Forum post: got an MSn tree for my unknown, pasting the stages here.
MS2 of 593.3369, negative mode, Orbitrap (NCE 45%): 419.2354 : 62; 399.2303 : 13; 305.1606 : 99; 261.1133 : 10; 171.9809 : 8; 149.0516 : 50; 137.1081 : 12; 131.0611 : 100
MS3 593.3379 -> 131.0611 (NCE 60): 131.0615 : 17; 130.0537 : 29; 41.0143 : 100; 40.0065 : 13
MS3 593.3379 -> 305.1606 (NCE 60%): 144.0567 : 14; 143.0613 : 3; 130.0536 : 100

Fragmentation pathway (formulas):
C31H42FN8O3- -(C23H35FN6O3)-> C8H7N2-
What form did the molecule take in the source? [M-H]-. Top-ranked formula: C31H43FN8O3. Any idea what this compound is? AP-III-a4. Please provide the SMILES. NCCOCCOCCNC(=O)Cc1ccc(Nc2nc(NCc3ccc(F)cc3)nc(NCC3CCCCC3)n2)cc1.
